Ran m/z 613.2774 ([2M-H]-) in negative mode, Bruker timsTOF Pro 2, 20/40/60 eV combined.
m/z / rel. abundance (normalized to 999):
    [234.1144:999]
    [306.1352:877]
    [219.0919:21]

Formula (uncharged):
C16H21NO5
Output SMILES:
COc1ccc(C(=O)N(CCC(=O)O)C2CCOCC2)cc1
